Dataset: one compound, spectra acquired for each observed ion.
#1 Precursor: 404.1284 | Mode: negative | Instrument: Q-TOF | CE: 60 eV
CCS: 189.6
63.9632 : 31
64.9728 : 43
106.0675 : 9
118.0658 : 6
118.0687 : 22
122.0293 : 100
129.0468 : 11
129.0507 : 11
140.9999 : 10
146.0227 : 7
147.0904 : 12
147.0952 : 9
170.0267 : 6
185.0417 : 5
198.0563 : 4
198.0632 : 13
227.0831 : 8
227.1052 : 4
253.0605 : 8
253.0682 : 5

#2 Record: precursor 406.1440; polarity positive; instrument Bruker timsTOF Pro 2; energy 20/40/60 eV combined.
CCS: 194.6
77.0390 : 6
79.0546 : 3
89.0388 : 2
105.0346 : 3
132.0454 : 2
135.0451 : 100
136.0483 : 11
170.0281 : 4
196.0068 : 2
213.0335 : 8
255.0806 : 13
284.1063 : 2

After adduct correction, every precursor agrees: 405.1357 from 404.1284 as [M-H]-; 405.1367 from 406.1440 as [M+H]+.
Q: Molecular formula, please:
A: C19H23N3O5S
Q: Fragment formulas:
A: from the [M+H]+ precursor, 170.0281 C7H8NO2S+; 135.0451 C8H7O2+; 105.0346 C7H5O+; 77.0390 C6H5+
Q: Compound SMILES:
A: CC(C)NS(=O)(=O)c1cccc(CNC(=O)NCc2ccc3c(c2)OCO3)c1
